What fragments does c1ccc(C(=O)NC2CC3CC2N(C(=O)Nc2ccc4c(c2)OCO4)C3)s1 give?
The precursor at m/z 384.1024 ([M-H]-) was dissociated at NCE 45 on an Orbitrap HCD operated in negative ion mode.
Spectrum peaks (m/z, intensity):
> 30 %: m/z 41.998	136.040
5–30 %: m/z 65.998	82.996	95.014	107.038	108.046	134.025	152.035
≤ 5 %: m/z 126.002	221.075
